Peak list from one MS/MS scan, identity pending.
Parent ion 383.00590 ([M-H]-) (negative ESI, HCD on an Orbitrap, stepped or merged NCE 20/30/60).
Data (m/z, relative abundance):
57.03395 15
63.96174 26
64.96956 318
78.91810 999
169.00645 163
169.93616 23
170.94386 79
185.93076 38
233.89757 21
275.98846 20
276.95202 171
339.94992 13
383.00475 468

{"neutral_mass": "384.0143", "fragments": "169.00645 C6H5N2O2S-; 78.91810 Br-; 64.96956 HO2S-", "formula": "C15H17BrN2O3S", "rdbe": "8", "groups": "sulfonamide; benzene ring; pyridine; aryl bromide", "smiles": "c1cnccc1CNS(=O)(=O)c1ccc(Br)c(OCCC)c1"}
